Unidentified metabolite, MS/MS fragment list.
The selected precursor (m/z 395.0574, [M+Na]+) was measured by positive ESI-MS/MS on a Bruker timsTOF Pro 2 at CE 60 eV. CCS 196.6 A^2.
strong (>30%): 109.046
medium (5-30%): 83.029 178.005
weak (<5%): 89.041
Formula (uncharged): C19H14ClFN2O3. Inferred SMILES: Cc1cc(=O)c(C(=O)OCc2ccccc2F)nn1-c1ccc(Cl)cc1.
